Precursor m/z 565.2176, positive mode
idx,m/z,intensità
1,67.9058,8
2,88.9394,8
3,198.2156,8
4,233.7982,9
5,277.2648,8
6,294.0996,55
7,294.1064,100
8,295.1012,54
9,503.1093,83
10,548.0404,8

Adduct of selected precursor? [2M+Na]+
Give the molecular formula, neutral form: C12H15F2N3O2
Index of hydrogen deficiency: 6
MS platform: Bruker timsTOF Pro 2
Collision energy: 20 eV
Collision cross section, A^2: 215.2
